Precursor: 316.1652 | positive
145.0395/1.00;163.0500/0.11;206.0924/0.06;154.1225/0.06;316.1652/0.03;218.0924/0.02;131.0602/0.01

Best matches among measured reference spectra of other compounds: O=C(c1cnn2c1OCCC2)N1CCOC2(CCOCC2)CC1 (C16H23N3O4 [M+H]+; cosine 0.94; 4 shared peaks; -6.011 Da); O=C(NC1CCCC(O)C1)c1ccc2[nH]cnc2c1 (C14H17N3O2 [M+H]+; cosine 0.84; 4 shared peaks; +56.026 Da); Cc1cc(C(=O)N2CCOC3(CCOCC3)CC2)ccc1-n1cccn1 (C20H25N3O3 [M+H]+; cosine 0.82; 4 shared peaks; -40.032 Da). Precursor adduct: [M+H]+. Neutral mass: 315.1583. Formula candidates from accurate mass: C17H21N3O3 (-1.2 ppm), C12H22ClN7O (+1.5 ppm), C11H22N7O2P (+2.1 ppm), C10H21N9OS (-3.3 ppm), C14H22FN3O4 (-4.8 ppm); 17 CHNOPSFCl formulas within 5 ppm. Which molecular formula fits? C17H21N3O3. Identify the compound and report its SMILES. C12(CCOCC1)CCN(C(=O)c1ccc3cccnn13)CCO2. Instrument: Orbitrap ID-X. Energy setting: NCE 30%.
